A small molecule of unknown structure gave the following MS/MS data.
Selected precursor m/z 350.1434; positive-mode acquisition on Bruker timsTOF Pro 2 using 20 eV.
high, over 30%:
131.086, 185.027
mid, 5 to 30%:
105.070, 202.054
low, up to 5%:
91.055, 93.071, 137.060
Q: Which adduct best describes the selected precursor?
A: [M+H]+
Q: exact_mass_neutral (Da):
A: 349.1348
Q: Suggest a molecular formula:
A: C18H23NO4S
Q: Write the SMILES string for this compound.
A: COc1ccc(C)cc1S(=O)(=O)NC(CO)Cc1ccccc1C
